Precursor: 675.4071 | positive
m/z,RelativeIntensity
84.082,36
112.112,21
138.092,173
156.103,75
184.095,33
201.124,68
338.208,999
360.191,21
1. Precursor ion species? [2M+H]+
2. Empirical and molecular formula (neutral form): C17H27N3O4
3. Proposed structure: COC(=O)C1(C)CN(C(=O)NC2CC(=O)N(C3CC3C)C2)CC1C
4. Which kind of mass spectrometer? Bruker timsTOF Pro 2
5. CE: 20/40/60 eV combined
6. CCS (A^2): 250.3
